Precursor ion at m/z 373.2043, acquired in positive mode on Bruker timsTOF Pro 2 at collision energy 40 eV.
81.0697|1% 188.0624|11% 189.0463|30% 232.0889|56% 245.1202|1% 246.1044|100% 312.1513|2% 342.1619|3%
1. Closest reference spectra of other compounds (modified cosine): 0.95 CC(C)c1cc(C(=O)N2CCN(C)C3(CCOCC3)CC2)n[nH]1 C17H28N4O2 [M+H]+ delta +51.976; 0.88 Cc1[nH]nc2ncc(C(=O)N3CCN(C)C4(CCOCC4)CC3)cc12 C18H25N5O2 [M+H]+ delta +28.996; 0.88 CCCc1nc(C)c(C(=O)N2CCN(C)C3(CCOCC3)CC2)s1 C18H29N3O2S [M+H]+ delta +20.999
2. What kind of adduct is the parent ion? [M+H]+
3. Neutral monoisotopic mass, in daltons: 372.1962
4. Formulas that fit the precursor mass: C20H25FN4O2 (+2.3 ppm), C14H27F3N4O4 (-3.8 ppm), C15H31F2N2O4P (-5.2 ppm); 63 CHNOPSFCl formulas within 10 ppm
5. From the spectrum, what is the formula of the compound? C20H25FN4O2
6. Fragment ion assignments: 246.1044 C13H13FN3O+; 232.0889 C12H11FN3O+; 189.0463 C10H6FN2O+
7. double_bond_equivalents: 10
8. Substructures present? amide, tertiary amine, benzene ring, pyrazole, aryl fluoride
9. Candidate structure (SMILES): c1cc(-n2ccc(C(=O)N3CCN(C)C4(CCOCC4)CC3)n2)ccc1F
